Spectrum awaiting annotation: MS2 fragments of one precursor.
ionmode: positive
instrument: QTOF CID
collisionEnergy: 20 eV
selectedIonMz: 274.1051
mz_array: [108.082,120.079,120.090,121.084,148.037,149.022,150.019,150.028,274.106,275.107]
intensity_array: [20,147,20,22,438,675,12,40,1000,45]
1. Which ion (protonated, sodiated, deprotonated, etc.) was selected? [M+Na]+
2. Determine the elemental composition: C13H17NO4
3. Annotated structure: Cc1ccc(C(=O)NC2(C(=O)O)CCCCC2)o1
